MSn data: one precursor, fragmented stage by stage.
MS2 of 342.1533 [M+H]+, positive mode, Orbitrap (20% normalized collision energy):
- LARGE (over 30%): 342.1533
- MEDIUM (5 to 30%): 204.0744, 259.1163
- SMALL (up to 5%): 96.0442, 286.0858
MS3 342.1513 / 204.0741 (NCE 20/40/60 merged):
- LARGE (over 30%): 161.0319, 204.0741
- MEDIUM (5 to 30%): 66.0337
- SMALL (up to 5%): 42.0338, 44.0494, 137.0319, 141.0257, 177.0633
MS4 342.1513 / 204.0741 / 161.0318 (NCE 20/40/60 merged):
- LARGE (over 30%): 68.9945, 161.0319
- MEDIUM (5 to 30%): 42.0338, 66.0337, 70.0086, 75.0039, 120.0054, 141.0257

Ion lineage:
C15H19F3N5O+, minus C7H10N2O gives C8H9F3N3+, minus C2H5N gives C6H4F3N2+
Which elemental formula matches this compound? C15H18F3N5O
Predicted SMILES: Cc1cc(CN2CCN(c3cc(C(F)(F)F)nc(C)n3)CC2)on1
Name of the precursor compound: 2-methyl-4-{4-[(3-methyl-1,2-oxazol-5-yl)methyl]piperazin-1-yl}-6-(trifluoromethyl)pyrimidine
